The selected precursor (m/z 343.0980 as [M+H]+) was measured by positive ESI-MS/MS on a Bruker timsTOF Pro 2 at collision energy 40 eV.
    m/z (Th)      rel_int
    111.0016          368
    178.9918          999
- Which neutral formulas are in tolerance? C12H20F6S2 (-1.0 ppm), C20H19FS2 (-1.5 ppm), C15H14N6O2S (+2.4 ppm), C20H16F2OS (+5.1 ppm), C19H16ClFN2O (-8.2 ppm); 103 CHNOPSFCl formulas within 10 ppm
- What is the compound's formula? C15H14N6O2S
- Fragment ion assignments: 178.9918 C7H3N2O2S+
- 2D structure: O=C(c1cnc2sccn2c1=O)N1CCN(c2cnccn2)CC1
